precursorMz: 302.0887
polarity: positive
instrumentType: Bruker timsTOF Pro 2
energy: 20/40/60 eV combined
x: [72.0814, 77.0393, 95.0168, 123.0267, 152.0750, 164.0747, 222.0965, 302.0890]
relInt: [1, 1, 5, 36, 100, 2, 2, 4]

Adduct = [M+H]+
Fragments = 152.0750 C5H14NO2S+, 123.0267 C7H7S+, 95.0168 C2H7O2S+
Formula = C13H19NO3S2
Groups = amide, thioether, benzene ring
Smiles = CC(CS(C)(=O)=O)N(C)C(=O)CSc1ccccc1
